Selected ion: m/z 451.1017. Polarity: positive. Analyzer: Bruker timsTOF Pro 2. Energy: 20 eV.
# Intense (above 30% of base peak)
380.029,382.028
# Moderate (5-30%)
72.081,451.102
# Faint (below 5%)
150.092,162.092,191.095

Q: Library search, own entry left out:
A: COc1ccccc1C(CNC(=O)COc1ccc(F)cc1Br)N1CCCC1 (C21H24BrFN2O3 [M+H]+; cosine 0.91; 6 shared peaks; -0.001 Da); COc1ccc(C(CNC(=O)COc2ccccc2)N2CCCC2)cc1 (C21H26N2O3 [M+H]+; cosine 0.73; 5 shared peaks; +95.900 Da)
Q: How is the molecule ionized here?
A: [M+H]+
Q: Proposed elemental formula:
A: C21H24BrFN2O3
Q: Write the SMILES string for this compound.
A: COc1ccc(C(CNC(=O)COc2ccc(F)cc2Br)N2CCCC2)cc1
Q: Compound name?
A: 2-(2-bromo-4-fluorophenoxy)-N-[2-(4-methoxyphenyl)-2-(pyrrolidin-1-yl)ethyl]acetamide
